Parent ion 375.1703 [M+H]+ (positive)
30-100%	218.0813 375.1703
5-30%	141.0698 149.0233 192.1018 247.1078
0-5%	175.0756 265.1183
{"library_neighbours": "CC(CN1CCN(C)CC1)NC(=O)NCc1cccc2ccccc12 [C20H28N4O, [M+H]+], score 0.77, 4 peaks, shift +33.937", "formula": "C23H22N2O3", "rdbe": "14", "smiles": "O=C(NCc1cccc2ccccc12)N1CCC(c2ccc3c(c2)OCO3)C1", "instrument": "Orbitrap ID-X", "collision_energy": "NCE 20%"}
